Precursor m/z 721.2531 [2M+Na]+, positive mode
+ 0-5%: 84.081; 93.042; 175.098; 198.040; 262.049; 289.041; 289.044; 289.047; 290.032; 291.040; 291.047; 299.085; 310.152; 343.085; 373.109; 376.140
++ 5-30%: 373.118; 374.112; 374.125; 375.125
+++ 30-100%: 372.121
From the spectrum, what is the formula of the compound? C16H20ClN5O2
Molecular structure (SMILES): CCOc1c(Cl)cccc1NC(=O)c1cn(C2CCNCC2)nn1
MS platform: Bruker timsTOF Pro 2
CE: 60 eV
Collision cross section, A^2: 279.7
